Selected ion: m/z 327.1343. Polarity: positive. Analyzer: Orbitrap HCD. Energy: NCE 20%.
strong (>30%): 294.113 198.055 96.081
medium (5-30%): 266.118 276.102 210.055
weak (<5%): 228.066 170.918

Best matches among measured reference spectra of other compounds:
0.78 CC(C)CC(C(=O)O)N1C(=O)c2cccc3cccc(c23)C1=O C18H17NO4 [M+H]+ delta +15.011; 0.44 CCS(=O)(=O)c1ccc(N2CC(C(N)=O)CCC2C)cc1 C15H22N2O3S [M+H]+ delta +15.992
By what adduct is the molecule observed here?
[M+H]+
Formulas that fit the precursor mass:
C18H24ClFS (-0.3 ppm), C18H18N2O4 (+1.1 ppm), C19H14N6 (-3.0 ppm), C14H25F2O2PS (-3.3 ppm), C16H23O5P (-3.9 ppm); 23 CHNOPSFCl formulas within 5 ppm
Molecular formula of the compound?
C18H18N2O4
Rings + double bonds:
11
Class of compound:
Isoquinolones and derivatives
Structural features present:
amide, imide, benzene ring
Library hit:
scriptaid
Canonical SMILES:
c1ccc2c3c(cccc13)C(=O)N(CCCCCC(=O)NO)C2=O
